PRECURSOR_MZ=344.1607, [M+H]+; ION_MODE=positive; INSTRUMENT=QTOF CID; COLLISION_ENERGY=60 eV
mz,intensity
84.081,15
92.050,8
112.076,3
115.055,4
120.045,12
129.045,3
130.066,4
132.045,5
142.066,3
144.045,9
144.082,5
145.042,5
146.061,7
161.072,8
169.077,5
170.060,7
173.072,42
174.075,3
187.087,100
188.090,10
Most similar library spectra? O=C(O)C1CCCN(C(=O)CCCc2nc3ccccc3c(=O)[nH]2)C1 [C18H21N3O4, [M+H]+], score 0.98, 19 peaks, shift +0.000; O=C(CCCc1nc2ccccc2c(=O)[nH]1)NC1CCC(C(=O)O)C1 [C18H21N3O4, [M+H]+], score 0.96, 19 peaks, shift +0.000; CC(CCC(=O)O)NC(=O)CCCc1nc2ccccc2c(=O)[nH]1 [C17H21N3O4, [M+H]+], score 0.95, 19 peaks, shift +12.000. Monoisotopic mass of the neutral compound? 343.1532. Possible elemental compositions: C18H21N3O4 (+0.6 ppm), C13H24F3N3O2S (-2.1 ppm), C14H28F2NO2PS (-3.6 ppm), C11H18FN9O3 (+5.1 ppm), C12H26ClN3O6 (+7.0 ppm); 52 CHNOPSFCl formulas within 10 ppm. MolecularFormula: C18H21N3O4. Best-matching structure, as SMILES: C1N(C(=O)CCCc2nc3ccccc3c(=O)[nH]2)CCC1(C)C(=O)O.
